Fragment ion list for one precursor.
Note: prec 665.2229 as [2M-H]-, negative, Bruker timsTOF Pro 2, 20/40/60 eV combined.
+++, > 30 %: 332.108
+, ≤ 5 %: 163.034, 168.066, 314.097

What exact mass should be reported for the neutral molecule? 333.1147
Composition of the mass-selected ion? C32H37N6O6S2-
Key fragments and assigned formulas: 163.034 C8H7N2S-
What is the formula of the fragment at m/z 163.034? C8H7N2S-
Chemical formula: C16H19N3O3S
RDBE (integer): 9
Which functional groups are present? carboxylic acid, amide, thiophene, pyrazole
Output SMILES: Cn1cc(C(=O)NC2CCC(C(=O)O)CC2)c(-c2cccs2)n1
Exam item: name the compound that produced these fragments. 4-[1-methyl-3-(thiophen-2-yl)-1H-pyrazole-4-amido]cyclohexane-1-carboxylic acid
